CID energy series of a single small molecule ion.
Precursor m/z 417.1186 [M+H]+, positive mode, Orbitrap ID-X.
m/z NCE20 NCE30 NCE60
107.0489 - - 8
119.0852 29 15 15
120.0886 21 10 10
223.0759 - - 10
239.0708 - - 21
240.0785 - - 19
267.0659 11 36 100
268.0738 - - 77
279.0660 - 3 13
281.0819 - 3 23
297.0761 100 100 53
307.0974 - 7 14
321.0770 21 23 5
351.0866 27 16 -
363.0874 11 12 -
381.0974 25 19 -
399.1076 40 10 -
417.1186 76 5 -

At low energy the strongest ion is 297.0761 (C17H13O5+), but at high energy 267.0659 (C16H11O4+) outgrows it.
Identify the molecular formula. C21H20O9. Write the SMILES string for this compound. O=c1c(-c2ccc(O)cc2)coc2c(C3OC(CO)C(O)C(O)C3O)c(O)ccc12. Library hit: Puerarin.
